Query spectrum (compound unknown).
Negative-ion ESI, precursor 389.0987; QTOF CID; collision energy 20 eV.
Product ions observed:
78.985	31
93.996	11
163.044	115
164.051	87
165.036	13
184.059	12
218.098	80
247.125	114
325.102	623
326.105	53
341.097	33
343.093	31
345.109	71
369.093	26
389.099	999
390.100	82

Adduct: [M-H]-
What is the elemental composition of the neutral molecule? C16H20F2N2O5S
Tentative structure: c1(F)cc(F)c(C(=O)N(CC(=O)O)C2CCN(S(C)(=O)=O)CC2)cc1C
